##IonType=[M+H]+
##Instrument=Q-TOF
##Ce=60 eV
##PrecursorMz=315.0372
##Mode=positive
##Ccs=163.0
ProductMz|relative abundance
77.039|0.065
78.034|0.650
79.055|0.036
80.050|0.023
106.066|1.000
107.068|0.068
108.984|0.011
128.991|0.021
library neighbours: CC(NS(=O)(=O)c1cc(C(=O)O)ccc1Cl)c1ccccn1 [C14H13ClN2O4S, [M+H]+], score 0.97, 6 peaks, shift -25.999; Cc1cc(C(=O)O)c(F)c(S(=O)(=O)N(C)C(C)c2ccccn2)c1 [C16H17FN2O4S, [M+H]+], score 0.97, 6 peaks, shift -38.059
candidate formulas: C13H12ClFN2O2S (+2.3 ppm), C12H12FN2O3PS (+2.9 ppm), C9H5F3N8S (-3.4 ppm), C12H17Cl2FO2S (-3.5 ppm); 90 CHNOPSFCl formulas within 10 ppm
formula: C13H12ClFN2O2S
smiles: CC(NS(=O)(=O)c1cccc(Cl)c1F)c1ccccn1
name: 3-chloro-2-fluoro-N-[1-(pyridin-2-yl)ethyl]benzene-1-sulfonamide
